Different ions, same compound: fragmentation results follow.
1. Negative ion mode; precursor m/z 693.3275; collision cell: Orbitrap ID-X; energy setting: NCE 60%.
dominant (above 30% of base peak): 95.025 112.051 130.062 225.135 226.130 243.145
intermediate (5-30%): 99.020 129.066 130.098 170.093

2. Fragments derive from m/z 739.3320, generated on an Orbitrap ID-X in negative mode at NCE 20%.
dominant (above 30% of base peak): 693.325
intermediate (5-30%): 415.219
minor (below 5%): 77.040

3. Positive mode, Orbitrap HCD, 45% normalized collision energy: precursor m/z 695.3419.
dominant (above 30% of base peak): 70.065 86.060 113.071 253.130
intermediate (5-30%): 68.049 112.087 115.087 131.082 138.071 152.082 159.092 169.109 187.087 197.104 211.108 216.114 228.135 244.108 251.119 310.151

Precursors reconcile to 694.3348 from 693.3275 as [M-H]-; 694.3338 from 739.3320 as [M+HCOO]-; 694.3346 from 695.3419 as [M+H]+.
Q: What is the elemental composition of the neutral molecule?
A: C33H43FN10O6
Q: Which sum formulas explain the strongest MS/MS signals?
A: from the [M+HCOO]- precursor, 693.325 C33H42FN10O6-
Q: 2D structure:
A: C1(C(=O)NC(CCCN=C(N)N)C(=O)NCC(=O)NC(Cc2c[nH]c3ccccc23)C(N)=O)CC(O)CN1C(=O)C(N)Cc1ccc(F)cc1
Q: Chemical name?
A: Nemifitide
